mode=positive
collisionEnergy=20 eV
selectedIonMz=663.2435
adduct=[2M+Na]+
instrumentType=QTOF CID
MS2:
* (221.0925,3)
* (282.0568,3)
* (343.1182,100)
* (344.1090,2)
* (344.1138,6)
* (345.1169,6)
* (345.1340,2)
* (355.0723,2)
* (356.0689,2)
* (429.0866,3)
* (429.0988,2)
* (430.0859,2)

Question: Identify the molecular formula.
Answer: C18H16N4O2
